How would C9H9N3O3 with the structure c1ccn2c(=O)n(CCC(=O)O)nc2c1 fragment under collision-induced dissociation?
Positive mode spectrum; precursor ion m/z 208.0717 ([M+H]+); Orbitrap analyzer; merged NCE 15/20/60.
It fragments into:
208.072;0.23 <C9H10N3O3+> | 190.061;1.00 <C9H8N3O2+> | 148.050;0.11 <C7H6N3O+> | 136.051;0.91 <C6H6N3O+> | 111.056;0.04
108.056;0.03 <C5H6N3+> | 96.045;0.18 | 94.053;0.12 | 93.045;0.24 | 78.034;0.02
55.018;0.12 <C3H3O+>
